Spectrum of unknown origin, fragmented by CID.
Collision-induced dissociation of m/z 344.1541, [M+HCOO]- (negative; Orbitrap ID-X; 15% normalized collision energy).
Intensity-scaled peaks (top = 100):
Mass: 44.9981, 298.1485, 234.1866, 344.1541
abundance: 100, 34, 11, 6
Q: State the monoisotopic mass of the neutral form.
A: 299.1555
Q: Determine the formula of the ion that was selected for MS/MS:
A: C16H26NO5S-
Q: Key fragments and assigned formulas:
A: 298.1485 C15H24NO3S-; 234.1866 C15H24NO-
Q: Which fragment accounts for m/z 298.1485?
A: C15H24NO3S-
Q: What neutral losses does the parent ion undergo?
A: CH2O2 (formic acid from the adduct) to 298.1485
Q: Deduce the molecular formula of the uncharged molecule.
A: C15H25NO3S
Q: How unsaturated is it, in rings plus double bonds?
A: 4
Q: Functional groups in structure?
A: amide; sulfone
Q: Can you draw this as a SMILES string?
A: CCC(NC(=O)CC1C=CS(=O)(=O)C1)C1CCCCC1
